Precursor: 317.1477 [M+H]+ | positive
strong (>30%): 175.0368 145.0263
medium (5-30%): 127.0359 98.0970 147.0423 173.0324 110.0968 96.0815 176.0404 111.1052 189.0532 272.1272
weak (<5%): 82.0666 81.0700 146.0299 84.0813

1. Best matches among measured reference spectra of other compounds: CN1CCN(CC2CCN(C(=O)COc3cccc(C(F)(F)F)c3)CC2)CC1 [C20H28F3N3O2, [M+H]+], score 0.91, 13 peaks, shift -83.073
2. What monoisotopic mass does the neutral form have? 316.1399
3. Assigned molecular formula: C15H19F3N2O2
4. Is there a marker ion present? 84.0813 = tetrahydropyridinium (piperidine type)
5. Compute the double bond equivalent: 6
6. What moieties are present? amide, primary amine, benzene ring, piperidine, trifluoromethyl
7. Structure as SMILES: c1ccc(OCC(=O)N2CCC(N)CC2C)cc1C(F)(F)F
8. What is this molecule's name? 1-(4-amino-2-methylpiperidin-1-yl)-2-[3-(trifluoromethyl)phenoxy]ethan-1-one
9. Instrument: Bruker timsTOF Pro 2
10. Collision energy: 40 eV
11. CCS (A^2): 166.8
